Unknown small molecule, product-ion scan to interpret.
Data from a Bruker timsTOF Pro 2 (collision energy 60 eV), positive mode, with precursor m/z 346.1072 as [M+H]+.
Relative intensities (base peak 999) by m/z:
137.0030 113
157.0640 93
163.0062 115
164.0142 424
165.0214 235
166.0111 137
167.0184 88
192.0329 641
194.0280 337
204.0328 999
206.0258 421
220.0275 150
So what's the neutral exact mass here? 345.0993. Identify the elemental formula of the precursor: C16H17ClN5O2+. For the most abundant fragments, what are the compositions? 204.0328 C10H7ClN3+, 192.0329 C9H7ClN3+, 165.0214 C8H6ClN2+. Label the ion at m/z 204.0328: C10H7ClN3+. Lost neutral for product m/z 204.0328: C6H10N2O2. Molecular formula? C16H16ClN5O2. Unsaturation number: 11. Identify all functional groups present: methoxy, aniline nitrogen, benzene ring, pyrrolidine, pyrimidine, aryl chloride. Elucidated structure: COC1CC(c2nnc(C)o2)N(c2ncnc3cc(Cl)ccc23)C1.
